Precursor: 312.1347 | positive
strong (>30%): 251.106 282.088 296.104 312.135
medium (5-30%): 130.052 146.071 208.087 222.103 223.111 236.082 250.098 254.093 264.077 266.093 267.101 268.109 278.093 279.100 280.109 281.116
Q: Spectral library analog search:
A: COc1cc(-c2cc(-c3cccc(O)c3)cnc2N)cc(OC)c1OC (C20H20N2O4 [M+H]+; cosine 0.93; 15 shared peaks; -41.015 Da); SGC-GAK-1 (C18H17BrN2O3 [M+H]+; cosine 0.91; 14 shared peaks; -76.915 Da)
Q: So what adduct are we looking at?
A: [M+H]+
Q: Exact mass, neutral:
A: 311.1270
Q: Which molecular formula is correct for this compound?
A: C17H17N3O3
Q: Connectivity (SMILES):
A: c1(OC)cc(Nc2ncnc3ccccc23)cc(OC)c1OC
Q: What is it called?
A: 3,4,5-trimethoxy-N-[(4E)-quinazolin-4(1H)-ylidene]aniline
Q: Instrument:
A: Orbitrap ID-X
Q: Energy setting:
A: NCE 45
